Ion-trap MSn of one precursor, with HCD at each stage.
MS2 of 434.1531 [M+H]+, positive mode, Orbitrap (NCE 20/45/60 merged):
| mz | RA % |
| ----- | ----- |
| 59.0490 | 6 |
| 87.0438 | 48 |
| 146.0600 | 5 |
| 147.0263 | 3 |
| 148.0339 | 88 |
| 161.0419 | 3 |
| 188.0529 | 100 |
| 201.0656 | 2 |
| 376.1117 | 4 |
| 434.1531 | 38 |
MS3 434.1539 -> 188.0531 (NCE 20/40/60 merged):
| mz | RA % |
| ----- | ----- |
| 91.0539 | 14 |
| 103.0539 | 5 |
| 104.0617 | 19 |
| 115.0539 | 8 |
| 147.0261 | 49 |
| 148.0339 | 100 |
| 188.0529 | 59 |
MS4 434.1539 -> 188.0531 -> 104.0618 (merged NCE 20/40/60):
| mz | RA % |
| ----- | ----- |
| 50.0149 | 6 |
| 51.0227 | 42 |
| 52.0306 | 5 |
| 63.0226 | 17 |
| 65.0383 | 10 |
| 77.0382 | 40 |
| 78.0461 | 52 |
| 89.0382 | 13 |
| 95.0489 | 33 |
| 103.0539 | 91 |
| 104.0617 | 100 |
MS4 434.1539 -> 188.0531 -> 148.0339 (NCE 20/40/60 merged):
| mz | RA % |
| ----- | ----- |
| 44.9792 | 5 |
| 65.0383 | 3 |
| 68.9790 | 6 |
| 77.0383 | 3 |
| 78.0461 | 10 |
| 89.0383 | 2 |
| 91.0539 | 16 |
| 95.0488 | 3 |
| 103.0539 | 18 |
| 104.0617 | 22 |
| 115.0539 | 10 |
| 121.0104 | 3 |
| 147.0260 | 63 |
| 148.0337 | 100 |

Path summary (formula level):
C24H24N3O3S+ -(C13H14N2O3)-> C11H10NS+ -(C2H2N)-> C9H8S+
FORMULA: C24H23N3O3S
NAME: PHT-7.3
SMILES: Cc1ccc(-c2csc(Cn3nc(CC4OCCCO4)c4ccccc4c3=O)n2)cc1
